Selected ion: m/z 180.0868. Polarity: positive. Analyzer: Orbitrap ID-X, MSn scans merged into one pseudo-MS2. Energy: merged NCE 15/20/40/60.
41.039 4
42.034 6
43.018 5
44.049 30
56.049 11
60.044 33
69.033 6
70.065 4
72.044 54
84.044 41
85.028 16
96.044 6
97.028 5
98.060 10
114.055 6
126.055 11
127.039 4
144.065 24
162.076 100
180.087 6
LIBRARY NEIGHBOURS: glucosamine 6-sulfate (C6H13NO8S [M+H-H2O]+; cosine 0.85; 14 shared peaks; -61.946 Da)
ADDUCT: [M+H]+
FORMULA: C6H13NO5
FRAGMENTS: 162.076 C6H12NO4+; 84.044 C4H6NO+; 72.044 C3H6NO+
CLASS: Organooxygen compounds / Carbohydrates and carbohydrate conjugates
SMILES: NC(C=O)C(O)C(O)C(O)CO
NAME: (2R,3R,4S,5R)-2-amino-3,4,5,6-tetrahydroxyhexanal
REPORTED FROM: Escherichia coli
